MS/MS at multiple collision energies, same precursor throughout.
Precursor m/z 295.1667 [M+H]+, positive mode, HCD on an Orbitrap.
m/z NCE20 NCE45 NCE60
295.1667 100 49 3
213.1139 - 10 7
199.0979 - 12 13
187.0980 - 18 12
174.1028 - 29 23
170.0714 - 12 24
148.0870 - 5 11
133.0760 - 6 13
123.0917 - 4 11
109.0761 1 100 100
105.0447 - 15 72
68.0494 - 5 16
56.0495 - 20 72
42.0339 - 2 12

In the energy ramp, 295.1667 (C16H19N6+) starts as the base peak and 109.0761 (C6H9N2+) ends as it.
- Identify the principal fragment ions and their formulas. 199.0979 C11H11N4+; 187.0980 C10H11N4+; 170.0714 C10H8N3+; 109.0761 C6H9N2+; 105.0447 C6H5N2+
- What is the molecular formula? C16H18N6
- Top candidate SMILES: Cc1cc(Nc2c(C)nn(C)c2C)nc(-c2cccnc2)n1
